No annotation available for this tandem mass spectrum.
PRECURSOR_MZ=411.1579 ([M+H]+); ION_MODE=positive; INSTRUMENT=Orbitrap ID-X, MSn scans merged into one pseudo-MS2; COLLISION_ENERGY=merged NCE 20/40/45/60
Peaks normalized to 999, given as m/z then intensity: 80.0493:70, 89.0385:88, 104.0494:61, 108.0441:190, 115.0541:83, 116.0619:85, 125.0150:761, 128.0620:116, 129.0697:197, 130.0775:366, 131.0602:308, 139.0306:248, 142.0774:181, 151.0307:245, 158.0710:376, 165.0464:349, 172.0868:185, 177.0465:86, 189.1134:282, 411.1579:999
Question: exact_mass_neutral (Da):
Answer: 410.1510
Question: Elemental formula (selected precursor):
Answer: C22H24ClN4O2+
Question: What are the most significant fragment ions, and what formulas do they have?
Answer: 158.0710 C9H8N3+, 130.0775 C10H10+, 125.0150 C7H6Cl+
Question: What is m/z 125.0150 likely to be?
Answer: C7H6Cl+
Question: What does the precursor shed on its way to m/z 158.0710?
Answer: C13H16ClNO2
Question: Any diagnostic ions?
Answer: 125.0150 = chlorobenzyl
Question: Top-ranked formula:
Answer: C22H23ClN4O2
Question: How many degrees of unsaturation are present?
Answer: 13
Question: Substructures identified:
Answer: amide, benzene ring, pyridine, imidazole, aryl chloride
Question: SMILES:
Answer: Cc1nccn1-c1ncccc1CNC(=O)C1(c2ccccc2Cl)CCOCC1
